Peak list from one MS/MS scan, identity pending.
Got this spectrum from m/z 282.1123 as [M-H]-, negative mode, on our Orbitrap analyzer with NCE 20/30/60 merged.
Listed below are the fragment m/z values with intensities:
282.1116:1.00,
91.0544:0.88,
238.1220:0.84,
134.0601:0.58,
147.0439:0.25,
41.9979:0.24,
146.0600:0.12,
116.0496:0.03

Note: [M-H]- assumed; M = 282.1123 + 1.0073 = 283.1196 Da.
Considering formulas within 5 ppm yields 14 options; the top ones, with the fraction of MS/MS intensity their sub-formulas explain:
C7H15F2N7O3 -3.1 ppm, 100%
C17H17NO3 -4.5 ppm, 100%
C8H19FN5O3P -4.9 ppm, 79%
Tied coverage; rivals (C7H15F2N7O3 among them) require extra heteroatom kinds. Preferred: C17H17NO3, -4.5 ppm, RDBE 10.
Explained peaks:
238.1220 C16H16NO-, loss of carbon dioxide (CO2)
147.0439 C9H7O2-, loss of C8H9NO
146.0600 C9H8NO-, loss of C8H8O2
134.0601 C8H8NO-, loss of C9H8O2
116.0496 C8H6N-, loss of C9H10O3
91.0544 C7H7-, loss of C10H9NO3
41.9979 CNO-, loss of C16H16O2; cyanate
Putative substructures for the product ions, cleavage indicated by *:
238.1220 *C(Cc1ccccc1)NC(=O)c1ccc(C)cc1
147.0439 *C(Cc1ccccc1)C(=O)O
134.0601 *NC(=O)c1ccc(C)cc1
116.0496 *NC(*)Cc1ccccc1
So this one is p-toluic-acid L-phenylalanine, C17H17NO3, with SMILES Cc1ccc(C(=O)NC(Cc2ccccc2)C(=O)O)cc1.
